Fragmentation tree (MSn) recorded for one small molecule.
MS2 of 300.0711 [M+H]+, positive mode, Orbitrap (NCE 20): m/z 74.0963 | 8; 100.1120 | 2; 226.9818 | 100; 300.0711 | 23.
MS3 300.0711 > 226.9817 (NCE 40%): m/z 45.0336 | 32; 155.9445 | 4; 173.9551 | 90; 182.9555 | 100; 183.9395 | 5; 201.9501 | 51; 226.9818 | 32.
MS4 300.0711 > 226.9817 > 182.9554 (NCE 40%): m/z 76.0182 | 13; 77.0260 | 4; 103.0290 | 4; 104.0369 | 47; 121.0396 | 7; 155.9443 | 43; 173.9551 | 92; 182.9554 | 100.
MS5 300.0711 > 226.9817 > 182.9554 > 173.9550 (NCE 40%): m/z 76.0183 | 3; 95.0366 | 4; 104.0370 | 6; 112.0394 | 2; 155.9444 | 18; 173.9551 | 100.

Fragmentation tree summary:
C12H19BrN3O+ -(C4H11N)-> C8H8BrN2O+ -(C2H4O)-> C6H4BrN2+
formula: C12H18BrN3O
smiles: CCN(CC)CCNC(=O)c1ccc(Br)cn1
